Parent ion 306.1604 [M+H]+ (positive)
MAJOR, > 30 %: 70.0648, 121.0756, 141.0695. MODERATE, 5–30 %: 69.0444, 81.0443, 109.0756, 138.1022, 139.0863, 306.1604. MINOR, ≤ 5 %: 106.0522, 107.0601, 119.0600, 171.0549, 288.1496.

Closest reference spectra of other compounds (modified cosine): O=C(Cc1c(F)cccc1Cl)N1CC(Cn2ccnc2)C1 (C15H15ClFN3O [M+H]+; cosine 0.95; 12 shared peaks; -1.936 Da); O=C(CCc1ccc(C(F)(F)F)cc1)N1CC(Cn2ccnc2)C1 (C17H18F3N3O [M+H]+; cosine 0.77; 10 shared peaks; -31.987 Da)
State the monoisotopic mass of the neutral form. 305.1528
What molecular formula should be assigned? C19H19N3O
What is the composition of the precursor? C19H20N3O+
Note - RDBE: 12
What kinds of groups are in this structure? amide, benzene ring, imidazole
Name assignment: 1-{3-[(1H-imidazol-1-yl)methyl]azetidin-1-yl}-2-(naphthalen-1-yl)ethan-1-one
Proposed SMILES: O=C(Cc1cccc2ccccc12)N1CC(Cn2ccnc2)C1
Which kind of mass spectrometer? Orbitrap ID-X
CE: 45% (normalized)
